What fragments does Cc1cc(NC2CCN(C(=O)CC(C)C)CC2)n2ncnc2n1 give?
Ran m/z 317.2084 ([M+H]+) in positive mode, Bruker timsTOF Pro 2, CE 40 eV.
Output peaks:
317.210 (9%) C16H25N6O+
168.139 (9%) C10H18NO+
162.078 (9%) C7H8N5+
150.078 (100%) C6H8N5+
109.052 (13%)
108.056 (6%)
84.081 (62%) C5H10N+
Ion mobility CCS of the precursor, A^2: 187.1
